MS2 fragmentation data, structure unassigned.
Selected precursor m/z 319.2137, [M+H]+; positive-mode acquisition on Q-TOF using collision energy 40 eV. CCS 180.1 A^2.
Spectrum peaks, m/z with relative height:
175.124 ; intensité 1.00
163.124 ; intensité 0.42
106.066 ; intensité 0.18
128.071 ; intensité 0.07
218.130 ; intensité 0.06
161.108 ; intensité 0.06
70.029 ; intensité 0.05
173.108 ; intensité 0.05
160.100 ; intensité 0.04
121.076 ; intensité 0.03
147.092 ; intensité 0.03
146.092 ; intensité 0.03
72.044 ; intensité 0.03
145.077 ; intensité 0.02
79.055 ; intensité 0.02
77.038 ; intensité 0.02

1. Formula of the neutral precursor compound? C17H26N4O2
2. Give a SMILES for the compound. Cc1ccc(CNC(=O)N2CCOCC2C)c(N2CCCC2)n1
